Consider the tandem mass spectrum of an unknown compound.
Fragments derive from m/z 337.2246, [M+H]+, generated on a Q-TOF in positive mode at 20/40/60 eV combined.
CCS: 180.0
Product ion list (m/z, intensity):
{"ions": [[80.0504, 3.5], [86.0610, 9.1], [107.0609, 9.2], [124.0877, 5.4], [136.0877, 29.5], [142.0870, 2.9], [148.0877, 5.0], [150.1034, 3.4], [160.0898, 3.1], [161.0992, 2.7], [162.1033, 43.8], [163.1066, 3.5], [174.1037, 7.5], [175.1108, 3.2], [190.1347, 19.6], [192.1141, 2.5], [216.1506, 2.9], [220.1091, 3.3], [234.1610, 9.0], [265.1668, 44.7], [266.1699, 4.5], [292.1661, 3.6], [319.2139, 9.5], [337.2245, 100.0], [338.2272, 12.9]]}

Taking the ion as [M+H]+, the neutral mass is 337.2246 - 1.0073 = 336.2173 Da.
With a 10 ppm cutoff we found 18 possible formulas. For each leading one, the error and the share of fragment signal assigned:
C17H28N4O3 +3.5 ppm, 90%
C15H25FN8 -3.9 ppm, 58%
C11H29N8O2P +6.6 ppm, 41%
C10H25FN10O2 +8.1 ppm, 50%
In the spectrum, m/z 319.2139 is attributed to C17H27N4O2+ from C17H28N4O3, which C15H25FN8 cannot reproduce.
Most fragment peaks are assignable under C17H28N4O3, so it is kept (+3.5 ppm, RDBE 6).
Peak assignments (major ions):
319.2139 C17H27N4O2+, loss of water (H2O)
265.1668 C13H21N4O2+, loss of C4H8O
190.1347 C11H16N3+, loss of C6H13NO3
162.1033 C9H12N3+, loss of C8H17NO3
136.0877 C7H10N3+, loss of C10H19NO3
107.0609 C6H7N2+, loss of C11H22N2O3
86.0610 C4H8NO+, loss of C13H21N3O2
What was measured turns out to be Cc1cnc(N2CC(COCC(=O)N(C)C)OC(C)(C)C2)nc1C, i.e. C17H28N4O3.
